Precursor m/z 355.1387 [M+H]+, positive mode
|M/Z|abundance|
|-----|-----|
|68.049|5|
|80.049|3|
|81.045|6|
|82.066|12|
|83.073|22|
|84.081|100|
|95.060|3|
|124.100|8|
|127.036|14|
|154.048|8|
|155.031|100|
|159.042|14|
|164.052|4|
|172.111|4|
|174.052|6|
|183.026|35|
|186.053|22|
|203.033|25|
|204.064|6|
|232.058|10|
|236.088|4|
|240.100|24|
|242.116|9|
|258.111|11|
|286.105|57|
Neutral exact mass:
354.1304
Which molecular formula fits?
C16H17F3N4O2
What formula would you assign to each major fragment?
286.105 C14H15F3NO2+; 240.100 C13H13F3N+; 203.033 C9H6F3O2+; 186.053 C9H7F3N+; 183.026 C9H5F2O2+; 155.031 C8H5F2O+; 84.081 C5H10N+; 83.073 C5H9N+
Elucidated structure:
O=C(O)C(c1ccccc1C(F)(F)F)N1CCCC(n2ccnn2)C1
Compound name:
2-[3-(1H-1,2,3-triazol-1-yl)piperidin-1-yl]-2-[2-(trifluoromethyl)phenyl]acetic acid
Instrument:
Bruker timsTOF Pro 2
Energy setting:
40 eV
Collision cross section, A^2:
169.6
